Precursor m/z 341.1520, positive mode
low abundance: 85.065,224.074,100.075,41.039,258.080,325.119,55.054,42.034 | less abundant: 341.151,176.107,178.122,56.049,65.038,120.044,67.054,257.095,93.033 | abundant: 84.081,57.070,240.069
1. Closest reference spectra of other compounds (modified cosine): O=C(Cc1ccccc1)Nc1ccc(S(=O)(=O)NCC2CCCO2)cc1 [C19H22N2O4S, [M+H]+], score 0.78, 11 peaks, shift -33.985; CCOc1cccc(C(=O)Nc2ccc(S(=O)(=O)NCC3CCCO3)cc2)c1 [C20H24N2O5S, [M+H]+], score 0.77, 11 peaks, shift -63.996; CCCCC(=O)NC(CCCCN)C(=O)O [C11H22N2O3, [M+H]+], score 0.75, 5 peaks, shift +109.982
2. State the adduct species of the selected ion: [M+H]+
3. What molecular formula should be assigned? C16H24N2O4S
4. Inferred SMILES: CC(C)(C)C(=O)Nc1ccc(S(=O)(=O)NCC2CCCO2)cc1
5. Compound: 2,2-dimethyl-N-(4-{[(tetrahydro-2-furanylmethyl)amino]sulfonyl}phenyl)propanamide
6. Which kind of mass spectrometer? Orbitrap ID-X, MSn scans merged into one pseudo-MS2
7. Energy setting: stepped or merged NCE 20/30/40/60
